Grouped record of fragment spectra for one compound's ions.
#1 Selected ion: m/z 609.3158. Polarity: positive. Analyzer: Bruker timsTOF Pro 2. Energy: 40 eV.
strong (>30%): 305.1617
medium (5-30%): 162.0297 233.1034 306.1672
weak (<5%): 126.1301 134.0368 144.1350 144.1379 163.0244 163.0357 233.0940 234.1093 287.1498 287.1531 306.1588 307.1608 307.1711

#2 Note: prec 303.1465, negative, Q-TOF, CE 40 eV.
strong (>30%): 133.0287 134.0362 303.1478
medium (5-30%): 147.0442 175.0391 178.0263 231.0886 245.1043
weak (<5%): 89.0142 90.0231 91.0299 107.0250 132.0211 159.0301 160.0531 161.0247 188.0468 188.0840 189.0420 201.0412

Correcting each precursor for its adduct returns 304.1543 from 609.3158 as [2M+H]+; 304.1538 from 303.1465 as [M-H]-.
1. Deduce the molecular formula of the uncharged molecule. C15H20N4O3
2. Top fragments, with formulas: from the [2M+H]+ precursor, 305.1617 C15H21N4O3+; 233.1034 C11H13N4O2+; 162.0297 C7H4N3O2+
3. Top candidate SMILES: c1cc(C(=O)N2CC(CC)OC(CC)C2)nc2[nH]c(=O)[nH]c12
